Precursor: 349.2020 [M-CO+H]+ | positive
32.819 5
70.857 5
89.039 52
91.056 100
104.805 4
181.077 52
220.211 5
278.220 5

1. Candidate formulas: C22H24N4O2 (-0.8 ppm), C12H30F2N6OS2 (+1.5 ppm), C20H29N2O3P (-5.2 ppm); 67 CHNOPSFCl formulas within 10 ppm
2. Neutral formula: C22H24N4O2
3. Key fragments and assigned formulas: 181.077 C12H9N2+, 91.056 C7H7+, 89.039 C7H5+
4. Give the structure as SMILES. Cc1cc(C(=O)N2CCCC2)ccc1NCc1cc(=O)n2cccc(C)c2n1
5. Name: 9-methyl-2-({[2-methyl-4-(pyrrolidine-1-carbonyl)phenyl]amino}methyl)-4H-pyrido[1,2-a]pyrimidin-4-one
6. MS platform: Bruker timsTOF Pro 2
7. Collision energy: 60 eV
8. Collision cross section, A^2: 187.1
